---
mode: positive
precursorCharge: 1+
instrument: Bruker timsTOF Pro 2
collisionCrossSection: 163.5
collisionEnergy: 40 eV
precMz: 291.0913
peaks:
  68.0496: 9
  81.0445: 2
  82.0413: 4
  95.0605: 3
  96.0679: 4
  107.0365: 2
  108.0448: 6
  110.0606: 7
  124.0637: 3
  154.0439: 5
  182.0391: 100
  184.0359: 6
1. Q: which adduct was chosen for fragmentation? [M+H]+
2. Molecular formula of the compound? C13H14N4O2S
3. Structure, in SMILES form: Cc1noc(C)c1CSc1nnc(-c2ccco2)n1C
4. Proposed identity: 3-{[(3,5-dimethyl-1,2-oxazol-4-yl)methyl]sulfanyl}-5-(furan-2-yl)-4-methyl-4H-1,2,4-triazole
